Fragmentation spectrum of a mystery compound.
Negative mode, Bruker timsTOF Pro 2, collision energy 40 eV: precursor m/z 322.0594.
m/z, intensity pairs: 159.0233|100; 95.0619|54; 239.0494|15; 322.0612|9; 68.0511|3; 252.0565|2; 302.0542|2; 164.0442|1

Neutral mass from [M-H]-: 322.0594 + 1.0073 = 323.0667 Da.
formula_candidates=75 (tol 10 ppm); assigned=C10H12F3N5O2S; error=+0.9 ppm; rdbe=6
Main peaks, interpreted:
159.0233 C5H7N2O2S-, loss of C5H4F3N3
95.0619 C5H7N2-, loss of C5H4F3N3O2S
Suggested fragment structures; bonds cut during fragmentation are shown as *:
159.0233 *S(=O)(=O)c1c(C)cnn1C
95.0619 *c1c(C)cnn1C
The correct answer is 1,4-dimethyl-N-[1-(2,2,2-trifluoroethyl)-1H-pyrazol-4-yl]-1H-pyrazole-5-sulfonamide, C10H12F3N5O2S, SMILES Cc1cnn(C)c1S(=O)(=O)Nc1cnn(CC(F)(F)F)c1.
